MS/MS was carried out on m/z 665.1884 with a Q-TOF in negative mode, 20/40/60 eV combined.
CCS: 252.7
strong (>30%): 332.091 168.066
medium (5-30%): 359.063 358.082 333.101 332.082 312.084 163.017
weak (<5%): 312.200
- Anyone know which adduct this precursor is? [2M-H]-
- Formula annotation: C15H15F4NO3
- What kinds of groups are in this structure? carboxylic acid; amide; benzene ring; trifluoromethyl; aryl fluoride
- Structure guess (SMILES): O=C(NC1CCC(C(=O)O)CC1)c1cc(C(F)(F)F)ccc1F
- What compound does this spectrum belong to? 4-[2-fluoro-5-(trifluoromethyl)benzamido]cyclohexane-1-carboxylic acid
